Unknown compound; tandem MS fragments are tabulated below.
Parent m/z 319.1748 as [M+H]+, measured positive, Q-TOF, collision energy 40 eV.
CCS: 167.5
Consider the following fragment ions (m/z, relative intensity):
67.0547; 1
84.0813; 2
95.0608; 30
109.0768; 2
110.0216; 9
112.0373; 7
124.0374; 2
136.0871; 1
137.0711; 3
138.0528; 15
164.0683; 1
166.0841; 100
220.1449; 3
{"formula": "C14H21F3N4O", "smiles": "C(N1CCCC(NC(=O)CCc2ccnn2C)C1)C(F)(F)F"}
